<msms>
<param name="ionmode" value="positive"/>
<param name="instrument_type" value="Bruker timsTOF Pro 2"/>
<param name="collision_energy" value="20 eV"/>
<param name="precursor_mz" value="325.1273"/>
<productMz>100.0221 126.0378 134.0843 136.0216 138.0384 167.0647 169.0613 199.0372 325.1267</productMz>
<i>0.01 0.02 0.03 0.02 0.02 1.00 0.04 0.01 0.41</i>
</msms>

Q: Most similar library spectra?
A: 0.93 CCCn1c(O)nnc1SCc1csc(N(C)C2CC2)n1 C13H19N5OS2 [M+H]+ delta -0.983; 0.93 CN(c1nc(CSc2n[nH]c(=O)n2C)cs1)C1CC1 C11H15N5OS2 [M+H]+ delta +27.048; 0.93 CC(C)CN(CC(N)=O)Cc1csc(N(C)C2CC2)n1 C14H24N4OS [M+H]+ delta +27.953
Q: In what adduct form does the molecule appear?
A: [M+H]+
Q: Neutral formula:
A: C13H20N6S2
Q: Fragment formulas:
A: 167.0647 C8H11N2S+
Q: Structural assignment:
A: CC(C)n1c(N)nnc1SCc1csc(N(C)C2CC2)n1
